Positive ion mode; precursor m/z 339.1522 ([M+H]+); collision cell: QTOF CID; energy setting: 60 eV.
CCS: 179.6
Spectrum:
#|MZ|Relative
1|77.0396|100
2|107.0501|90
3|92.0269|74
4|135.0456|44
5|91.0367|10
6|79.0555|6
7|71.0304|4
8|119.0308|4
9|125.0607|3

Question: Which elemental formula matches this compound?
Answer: C17H20F2N2O3
Question: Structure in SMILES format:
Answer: COc1cccc(C(=O)N2CCN(C(=O)C3(C(F)F)CC3)CC2)c1
